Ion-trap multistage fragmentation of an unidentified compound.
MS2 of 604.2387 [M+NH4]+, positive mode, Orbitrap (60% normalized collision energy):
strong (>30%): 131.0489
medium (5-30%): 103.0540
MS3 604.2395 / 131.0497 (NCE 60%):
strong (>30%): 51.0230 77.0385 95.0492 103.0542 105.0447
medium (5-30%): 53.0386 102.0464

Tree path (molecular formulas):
C30H38NO12+, minus C21H31NO11 gives C9H7O+
- What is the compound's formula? C30H34O12
- Which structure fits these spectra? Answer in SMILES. CC1OC(OCC2OC(OC(=O)C=Cc3ccccc3)C(O)C(O)C2O)C(OC(=O)C=Cc2ccccc2)C(O)C1O
